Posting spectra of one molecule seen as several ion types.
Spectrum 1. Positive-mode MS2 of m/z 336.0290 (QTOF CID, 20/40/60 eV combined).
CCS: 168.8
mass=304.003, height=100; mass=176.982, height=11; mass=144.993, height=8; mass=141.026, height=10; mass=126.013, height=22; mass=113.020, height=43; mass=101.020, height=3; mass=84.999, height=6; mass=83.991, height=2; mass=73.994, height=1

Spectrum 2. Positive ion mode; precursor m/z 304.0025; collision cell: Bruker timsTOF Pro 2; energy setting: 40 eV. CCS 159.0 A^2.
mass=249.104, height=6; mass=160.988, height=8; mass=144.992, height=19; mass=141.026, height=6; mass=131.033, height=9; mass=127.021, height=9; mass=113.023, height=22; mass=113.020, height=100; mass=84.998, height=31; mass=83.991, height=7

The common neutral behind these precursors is 335.0217 from 336.0290 as [M+H]+; 335.0214 from 304.0025 as [M+H-CH3OH]+.
Empirical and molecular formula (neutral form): C11H11F2N3O3S2
Which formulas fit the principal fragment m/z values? from the [M+H]+ precursor, 304.003 C10H8F2N3O2S2+
Annotated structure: COC(C)c1nsc(NS(=O)(=O)c2ccc(F)c(F)c2)n1
